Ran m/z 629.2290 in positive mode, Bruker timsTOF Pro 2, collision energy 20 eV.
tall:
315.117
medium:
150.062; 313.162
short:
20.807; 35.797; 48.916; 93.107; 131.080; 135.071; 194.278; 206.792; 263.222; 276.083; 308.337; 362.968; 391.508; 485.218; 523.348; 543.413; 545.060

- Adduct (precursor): [2M+H]+
- Write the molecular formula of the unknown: C14H19FN2O3S
- What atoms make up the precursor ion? C28H39F2N4O6S2+
- Which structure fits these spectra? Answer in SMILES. Cc1ccc(CNC(=O)NCC2CCCS2(=O)=O)cc1F
